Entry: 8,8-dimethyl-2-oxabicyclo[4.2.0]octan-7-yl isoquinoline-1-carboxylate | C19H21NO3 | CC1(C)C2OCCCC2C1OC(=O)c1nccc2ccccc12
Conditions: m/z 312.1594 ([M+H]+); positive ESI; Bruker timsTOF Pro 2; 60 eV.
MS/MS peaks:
69.070	9	C5H9+
77.039	39	C6H5+
79.055	15	C6H7+
91.055	22	C7H7+
93.070	16	C7H9+
97.065	22	C6H9O+
128.050	100	C9H6N+
